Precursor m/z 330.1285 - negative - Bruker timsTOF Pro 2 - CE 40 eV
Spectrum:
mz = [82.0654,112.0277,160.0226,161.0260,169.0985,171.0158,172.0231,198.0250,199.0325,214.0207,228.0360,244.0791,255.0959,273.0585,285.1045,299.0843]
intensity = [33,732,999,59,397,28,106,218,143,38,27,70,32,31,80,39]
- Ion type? [M-H]-
- Monoisotopic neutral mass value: 331.1354
- Any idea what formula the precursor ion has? C17H20N3O2S-
- Formula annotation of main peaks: 285.1045 C16H17N2OS-, 244.0791 C14H14NOS-, 199.0325 C11H7N2S-, 198.0250 C11H6N2S-, 172.0231 C10H6NS-, 169.0985 C8H13N2O2-, 160.0226 C9H6NS-, 112.0277 C4H4N2O2-
- Calculated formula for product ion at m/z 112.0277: C4H4N2O2-
- Losses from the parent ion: CH3NO (formamide (or NH3 + CO)) to 285.1045
- Top-ranked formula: C17H21N3O2S
- Unsaturation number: 9
- Functional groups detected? amide, benzene ring, thiazole
- SMILES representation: CNC(=O)C(CC(C)C)NC(=O)c1ccc(-c2cscn2)cc1
- Compound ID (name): N,4-dimethyl-2-{[4-(1,3-thiazol-4-yl)phenyl]formamido}pentanamide
